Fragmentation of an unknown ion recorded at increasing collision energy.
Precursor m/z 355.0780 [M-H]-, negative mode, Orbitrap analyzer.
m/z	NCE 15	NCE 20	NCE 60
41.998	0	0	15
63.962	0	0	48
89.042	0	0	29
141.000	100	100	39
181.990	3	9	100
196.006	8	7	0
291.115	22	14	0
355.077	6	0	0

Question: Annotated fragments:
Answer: 291.115 C15H19N2O2S-; 141.000 C6H5O2S-; 41.998 CNO-
Question: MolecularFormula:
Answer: C15H20N2O4S2
Question: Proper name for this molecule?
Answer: N-[2-(tert-butylsulfanyl)ethyl]-2-(1,1-dioxido-3-oxo-1,2-benzisothiazol-2(3H)-yl)acetamide
Question: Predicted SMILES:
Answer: CC(C)(C)SCCNC(=O)CN1C(=O)c2ccccc2S1(=O)=O
